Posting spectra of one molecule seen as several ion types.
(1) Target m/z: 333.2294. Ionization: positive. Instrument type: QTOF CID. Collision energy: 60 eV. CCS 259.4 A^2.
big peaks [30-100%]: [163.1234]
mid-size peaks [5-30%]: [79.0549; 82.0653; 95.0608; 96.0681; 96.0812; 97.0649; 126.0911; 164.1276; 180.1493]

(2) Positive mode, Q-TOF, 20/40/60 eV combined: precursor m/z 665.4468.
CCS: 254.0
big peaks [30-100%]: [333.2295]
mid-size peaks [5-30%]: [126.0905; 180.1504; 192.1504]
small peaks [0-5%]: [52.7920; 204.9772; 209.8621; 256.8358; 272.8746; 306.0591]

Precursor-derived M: 332.2221 from 333.2294 as [M+H]+; 332.2198 from 665.4468 as [2M+H]+.
Question: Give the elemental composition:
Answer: C18H28N4O2
Question: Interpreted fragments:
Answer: from the [M+H]+ precursor, 180.1493 C10H18N3+; 163.1234 C10H15N2+; 126.0911 C7H12NO+; 97.0649 C6H9O+; 96.0681 C5H8N2+
Question: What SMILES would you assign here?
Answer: Cn1ccnc1CC1CCN(C(=O)C23CCOCC2CNC3)CC1
